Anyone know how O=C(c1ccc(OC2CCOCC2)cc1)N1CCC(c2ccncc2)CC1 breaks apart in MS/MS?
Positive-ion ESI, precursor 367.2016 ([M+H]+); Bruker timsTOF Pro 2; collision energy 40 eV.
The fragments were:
strong (>30%): 121.029 [C7H5O2+]
medium (5-30%): 205.087 [C12H13O3+] 283.144 [C17H19N2O2+] 367.202 [C22H27N2O3+]
weak (<5%): 93.034 [C6H5O+] 120.081 [C8H10N+] 146.097 [C10H12N+] 161.108 [C10H13N2+] 163.123 [C10H15N2+]
Ion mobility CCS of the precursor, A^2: 210.1
